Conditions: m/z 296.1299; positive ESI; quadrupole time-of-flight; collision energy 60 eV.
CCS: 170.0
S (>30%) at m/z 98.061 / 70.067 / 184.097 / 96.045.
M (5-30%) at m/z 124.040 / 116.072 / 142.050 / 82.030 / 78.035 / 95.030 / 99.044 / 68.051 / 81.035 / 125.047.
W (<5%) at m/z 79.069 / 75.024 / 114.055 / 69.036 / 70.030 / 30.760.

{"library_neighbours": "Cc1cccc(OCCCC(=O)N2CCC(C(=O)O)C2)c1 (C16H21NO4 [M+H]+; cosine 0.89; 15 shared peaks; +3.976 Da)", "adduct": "[M+H]+", "neutral_mass": "295.1220", "formula": "C15H18FNO4", "smiles": "OC(=O)C1CCN(C(=O)CCCOc2cccc(F)c2)C1", "name": "1-[4-(3-fluorophenoxy)butanoyl]pyrrolidine-3-carboxylic acid"}
